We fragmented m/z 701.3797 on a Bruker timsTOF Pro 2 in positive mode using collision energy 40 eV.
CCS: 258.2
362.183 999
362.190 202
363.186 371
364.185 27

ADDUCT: [2M+Na]+
FORMULA: C20H25N3O2
